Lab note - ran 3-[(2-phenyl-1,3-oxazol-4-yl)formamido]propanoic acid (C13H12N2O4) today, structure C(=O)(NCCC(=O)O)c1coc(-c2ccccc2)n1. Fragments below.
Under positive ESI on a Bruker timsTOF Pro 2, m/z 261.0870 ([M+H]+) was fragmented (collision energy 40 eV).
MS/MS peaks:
#mz	rel_int
89.039	9
116.050	91
144.045	38
172.040	100
190.050	3
